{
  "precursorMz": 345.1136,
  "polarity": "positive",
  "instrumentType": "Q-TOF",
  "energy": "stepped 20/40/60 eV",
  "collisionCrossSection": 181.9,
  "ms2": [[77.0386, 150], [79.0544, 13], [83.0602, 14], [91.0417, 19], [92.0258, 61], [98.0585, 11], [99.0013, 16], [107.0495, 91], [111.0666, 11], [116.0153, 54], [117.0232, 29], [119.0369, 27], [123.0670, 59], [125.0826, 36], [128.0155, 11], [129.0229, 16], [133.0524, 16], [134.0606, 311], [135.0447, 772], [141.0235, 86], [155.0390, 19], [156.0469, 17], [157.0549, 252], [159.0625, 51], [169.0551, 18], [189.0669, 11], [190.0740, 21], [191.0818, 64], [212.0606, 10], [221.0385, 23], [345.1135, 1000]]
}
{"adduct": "[M+H]+", "formula": "C15H16N6O2S", "smiles": "COc1ccc(-c2nc(CSc3nnc(N)n3C3CC3)no2)cc1"}
